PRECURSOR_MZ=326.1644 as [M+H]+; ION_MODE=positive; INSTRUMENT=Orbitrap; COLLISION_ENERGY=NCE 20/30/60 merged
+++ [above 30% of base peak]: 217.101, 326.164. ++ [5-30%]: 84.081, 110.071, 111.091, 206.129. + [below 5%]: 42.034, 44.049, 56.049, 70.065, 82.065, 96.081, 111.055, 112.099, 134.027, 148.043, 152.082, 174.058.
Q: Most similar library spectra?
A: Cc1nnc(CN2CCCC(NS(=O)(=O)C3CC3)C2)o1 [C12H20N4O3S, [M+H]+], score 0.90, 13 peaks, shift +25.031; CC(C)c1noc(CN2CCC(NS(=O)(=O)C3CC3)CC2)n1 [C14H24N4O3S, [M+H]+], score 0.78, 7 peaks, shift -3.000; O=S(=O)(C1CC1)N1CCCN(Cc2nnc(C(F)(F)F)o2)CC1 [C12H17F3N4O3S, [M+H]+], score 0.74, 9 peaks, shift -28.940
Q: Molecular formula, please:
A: C14H23N5O2S
Q: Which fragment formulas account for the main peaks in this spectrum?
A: 217.101 C9H17N2O2S+; 110.071 C5H8N3+; 84.081 C5H10N+
Q: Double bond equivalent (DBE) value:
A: 6
Q: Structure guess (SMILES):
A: O=S(=O)(NC1CCCN(Cc2nnc3n2CCC3)C1)C1CC1
